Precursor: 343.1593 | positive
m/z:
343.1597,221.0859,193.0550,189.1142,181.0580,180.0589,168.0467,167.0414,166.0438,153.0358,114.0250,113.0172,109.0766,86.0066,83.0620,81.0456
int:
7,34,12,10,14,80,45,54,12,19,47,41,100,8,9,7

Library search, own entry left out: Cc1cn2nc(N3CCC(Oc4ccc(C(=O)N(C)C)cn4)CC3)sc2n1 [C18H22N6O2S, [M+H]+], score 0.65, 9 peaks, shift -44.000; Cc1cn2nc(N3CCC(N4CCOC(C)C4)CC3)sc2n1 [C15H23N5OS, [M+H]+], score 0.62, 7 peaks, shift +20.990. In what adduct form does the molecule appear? [M+H]+. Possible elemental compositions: C13H26O10 (-1.7 ppm), C18H22N4OS (+1.7 ppm), C9H21F2N8O2P (+7.9 ppm), C15H32ClO2PS (-8.5 ppm), C18H27FOS2 (+9.6 ppm); 53 CHNOPSFCl formulas within 10 ppm. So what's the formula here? C18H22N4OS. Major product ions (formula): 221.0859 C10H13N4S+; 193.0550 C8H9N4S+; 180.0589 C8H10N3S+; 166.0438 C7H8N3S+. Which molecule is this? 4-(2,6-dimethylphenoxy)-1-{6-methylimidazo[2,1-b][1,3,4]thiadiazol-2-yl}piperidine. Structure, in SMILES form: Cc1cn2nc(N3CCC(Oc4c(C)cccc4C)CC3)sc2n1. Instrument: Bruker timsTOF Pro 2. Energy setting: 40 eV. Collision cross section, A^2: 188.3.
